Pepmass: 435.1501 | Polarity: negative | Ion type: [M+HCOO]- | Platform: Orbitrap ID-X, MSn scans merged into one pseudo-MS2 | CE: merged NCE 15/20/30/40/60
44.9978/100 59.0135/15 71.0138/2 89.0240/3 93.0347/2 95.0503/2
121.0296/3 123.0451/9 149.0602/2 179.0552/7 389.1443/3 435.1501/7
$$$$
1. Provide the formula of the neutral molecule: C17H26O10
2. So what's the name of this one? reptoside
3. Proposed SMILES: CC(=O)OC1(C)CCC2(O)C=COC(OC3OC(CO)C(O)C(O)C3O)C21
4. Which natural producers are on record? Ajuga reptans, Ajuga decumbens and 6 more
